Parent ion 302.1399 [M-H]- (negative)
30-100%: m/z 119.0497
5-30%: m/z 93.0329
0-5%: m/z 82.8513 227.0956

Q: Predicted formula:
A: C17H21NO4
Q: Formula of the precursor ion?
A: C17H20NO4-
Q: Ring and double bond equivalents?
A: 8
Q: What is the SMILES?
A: O=C(O)CCC1CCCN(C(=O)C2COc3ccccc32)C1
Q: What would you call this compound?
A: 3-[1-(2,3-dihydro-1-benzofuran-3-carbonyl)piperidin-3-yl]propanoic acid
Q: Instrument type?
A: Bruker timsTOF Pro 2
Q: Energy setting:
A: 60 eV
Q: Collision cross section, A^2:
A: 183.3
